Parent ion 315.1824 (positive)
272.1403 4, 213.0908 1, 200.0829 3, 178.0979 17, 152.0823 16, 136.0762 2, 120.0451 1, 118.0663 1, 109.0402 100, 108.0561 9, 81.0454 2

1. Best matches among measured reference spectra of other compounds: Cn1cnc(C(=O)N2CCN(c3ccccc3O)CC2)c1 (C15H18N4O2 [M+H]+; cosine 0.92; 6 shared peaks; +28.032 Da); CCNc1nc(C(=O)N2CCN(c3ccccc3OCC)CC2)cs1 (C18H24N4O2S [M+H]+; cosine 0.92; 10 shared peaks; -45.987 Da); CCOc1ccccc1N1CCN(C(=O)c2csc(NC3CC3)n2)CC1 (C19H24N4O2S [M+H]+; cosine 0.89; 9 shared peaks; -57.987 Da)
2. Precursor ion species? [M+H]+
3. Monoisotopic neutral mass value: 314.1743
4. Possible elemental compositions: C17H22N4O2 (+2.7 ppm), C12H20F2N8 (-8.8 ppm), C14H23F5N2 (-9.6 ppm); 27 CHNOPSFCl formulas within 10 ppm
5. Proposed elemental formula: C17H22N4O2
6. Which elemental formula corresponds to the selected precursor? C17H23N4O2+
7. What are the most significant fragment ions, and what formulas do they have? 178.0979 C9H12N3O+, 152.0823 C7H10N3O+, 109.0402 C5H5N2O+
8. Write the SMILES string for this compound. CCOc1ccccc1N1CCN(C(=O)c2cn(C)cn2)CC1
9. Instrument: Bruker timsTOF Pro 2
10. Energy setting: 40 eV
11. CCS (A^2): 177.5
